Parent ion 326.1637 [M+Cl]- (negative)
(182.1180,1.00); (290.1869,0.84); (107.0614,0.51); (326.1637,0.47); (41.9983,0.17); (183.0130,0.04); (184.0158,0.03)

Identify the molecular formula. C16H25N3O2
Peak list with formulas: 290.1869 C16H24N3O2-; 182.1180 C10H16NO2-; 107.0614 C6H7N2-; 41.9983 CNO-
Identify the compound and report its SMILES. Cc1cnccc1NC(=O)NC(C)(CO)C1CCCCC1
Which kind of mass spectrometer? Orbitrap ID-X
Collision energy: merged NCE 20/30/60
